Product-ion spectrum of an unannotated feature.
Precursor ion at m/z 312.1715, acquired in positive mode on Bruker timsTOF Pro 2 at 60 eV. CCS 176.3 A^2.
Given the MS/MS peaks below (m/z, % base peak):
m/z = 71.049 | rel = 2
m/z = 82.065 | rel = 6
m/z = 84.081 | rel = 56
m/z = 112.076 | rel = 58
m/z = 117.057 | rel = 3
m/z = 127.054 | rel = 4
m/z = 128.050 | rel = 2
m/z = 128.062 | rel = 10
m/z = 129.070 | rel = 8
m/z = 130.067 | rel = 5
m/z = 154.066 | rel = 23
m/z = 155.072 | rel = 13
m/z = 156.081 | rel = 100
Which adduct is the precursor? [M+H]+. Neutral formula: C18H21N3O2. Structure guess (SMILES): CN1C(=O)CCCC1C(=O)NCCc1cccc2cccnc12. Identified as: 1-methyl-6-oxo-N-[2-(quinolin-8-yl)ethyl]piperidine-2-carboxamide.
